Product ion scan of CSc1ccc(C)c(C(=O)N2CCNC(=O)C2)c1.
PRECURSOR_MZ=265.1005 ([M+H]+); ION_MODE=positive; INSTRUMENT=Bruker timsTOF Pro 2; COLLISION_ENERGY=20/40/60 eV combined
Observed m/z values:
over 30%: 165.038,137.043
5 to 30%: 208.080,122.019,265.101,91.054,121.011,237.106
